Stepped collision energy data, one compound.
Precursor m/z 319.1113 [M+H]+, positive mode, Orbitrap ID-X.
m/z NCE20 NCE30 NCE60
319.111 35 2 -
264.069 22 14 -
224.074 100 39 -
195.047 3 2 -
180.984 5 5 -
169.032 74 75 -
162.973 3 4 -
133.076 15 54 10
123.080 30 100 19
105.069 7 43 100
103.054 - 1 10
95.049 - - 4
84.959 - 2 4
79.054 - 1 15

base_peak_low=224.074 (C11H14NO2S+); base_peak_high=105.069 (C8H9+)
- Which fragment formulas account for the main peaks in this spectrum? 224.074 C11H14NO2S+, 169.032 C8H9O2S+, 133.076 C8H9N2+, 105.069 C8H9+
- Which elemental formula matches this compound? C16H18N2O3S
- What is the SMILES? Cc1ccc(C)c(S(=O)(=O)N2CC(Oc3ccncc3)C2)c1
